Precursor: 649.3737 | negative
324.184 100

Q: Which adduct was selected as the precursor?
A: [2M-H]-
Q: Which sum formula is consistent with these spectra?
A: C18H23N5O
Q: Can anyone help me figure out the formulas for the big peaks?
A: 324.184 C18H22N5O-
Q: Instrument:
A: Bruker timsTOF Pro 2
Q: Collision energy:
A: 20 eV
Q: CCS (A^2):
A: 252.1
